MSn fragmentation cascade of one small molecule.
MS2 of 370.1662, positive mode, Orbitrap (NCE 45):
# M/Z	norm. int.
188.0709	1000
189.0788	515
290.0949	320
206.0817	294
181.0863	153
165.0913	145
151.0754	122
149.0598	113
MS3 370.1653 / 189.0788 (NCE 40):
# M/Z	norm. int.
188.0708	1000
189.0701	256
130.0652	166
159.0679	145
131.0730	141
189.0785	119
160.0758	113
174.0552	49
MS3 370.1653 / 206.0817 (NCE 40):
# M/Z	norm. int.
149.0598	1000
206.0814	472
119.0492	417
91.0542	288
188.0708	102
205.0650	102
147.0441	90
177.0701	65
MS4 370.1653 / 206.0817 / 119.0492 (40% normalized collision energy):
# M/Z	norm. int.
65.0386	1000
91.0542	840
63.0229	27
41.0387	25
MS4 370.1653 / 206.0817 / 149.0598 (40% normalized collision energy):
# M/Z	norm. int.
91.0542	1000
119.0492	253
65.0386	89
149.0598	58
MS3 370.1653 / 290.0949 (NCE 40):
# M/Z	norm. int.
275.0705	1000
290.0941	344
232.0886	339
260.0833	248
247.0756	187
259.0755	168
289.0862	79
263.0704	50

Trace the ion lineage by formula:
C21H24NO5+, minus C2H10NO2 gives C19H14O3+
How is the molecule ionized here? [M+H]+. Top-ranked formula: C21H23NO5. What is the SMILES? COc1ccc2c(c1OC)CN(C)CCc1cc3c(cc1C(=O)C2)OCO3. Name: Allocryptopine.
